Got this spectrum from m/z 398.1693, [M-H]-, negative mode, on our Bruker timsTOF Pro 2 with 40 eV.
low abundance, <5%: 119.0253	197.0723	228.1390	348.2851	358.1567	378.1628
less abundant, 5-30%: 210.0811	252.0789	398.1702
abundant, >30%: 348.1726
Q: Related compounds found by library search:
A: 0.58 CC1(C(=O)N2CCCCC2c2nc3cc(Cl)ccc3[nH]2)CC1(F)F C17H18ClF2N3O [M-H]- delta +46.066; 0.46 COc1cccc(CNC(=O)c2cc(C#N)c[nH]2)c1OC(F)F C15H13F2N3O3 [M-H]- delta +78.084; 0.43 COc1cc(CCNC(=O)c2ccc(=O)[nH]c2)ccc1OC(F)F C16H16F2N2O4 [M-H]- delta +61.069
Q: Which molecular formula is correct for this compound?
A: C22H23F2N3O2
Q: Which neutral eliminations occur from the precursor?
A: FH (hydrogen fluoride) to 378.1628
Q: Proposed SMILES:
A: O=C(Nc1ccncc1)c1ccc(CNC(=O)C2CCCC3(C2)CC3(F)F)cc1
Q: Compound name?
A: 1,1-difluoro-N-({4-[(pyridin-4-yl)carbamoyl]phenyl}methyl)spiro[2.5]octane-5-carboxamide
